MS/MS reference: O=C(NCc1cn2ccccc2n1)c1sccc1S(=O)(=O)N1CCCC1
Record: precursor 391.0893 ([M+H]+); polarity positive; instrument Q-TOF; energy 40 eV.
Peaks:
strong (>30%): 131.061
medium (5-30%): 244.010 174.953 105.045
weak (<5%): 320.017 201.964
